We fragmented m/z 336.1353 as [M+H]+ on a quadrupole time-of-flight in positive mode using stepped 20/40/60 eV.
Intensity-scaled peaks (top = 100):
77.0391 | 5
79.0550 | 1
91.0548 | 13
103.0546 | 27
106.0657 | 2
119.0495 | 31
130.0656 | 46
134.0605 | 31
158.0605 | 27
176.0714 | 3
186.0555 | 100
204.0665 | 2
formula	C19H17N3O3
smiles	N(C)(C(=O)c1ncoc1-c1ccc(C)cc1)c1ccc(C(N)=O)cc1
